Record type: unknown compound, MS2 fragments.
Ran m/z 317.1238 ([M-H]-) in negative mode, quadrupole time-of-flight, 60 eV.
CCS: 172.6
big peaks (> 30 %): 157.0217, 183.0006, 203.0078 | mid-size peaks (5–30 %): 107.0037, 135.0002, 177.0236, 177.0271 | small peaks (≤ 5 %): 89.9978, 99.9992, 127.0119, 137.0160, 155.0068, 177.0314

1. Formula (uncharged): C13H17F3N4O2
2. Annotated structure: CN1CCCC(NC(=O)Nc2cc(C(F)(F)F)c[nH]c2=O)C1
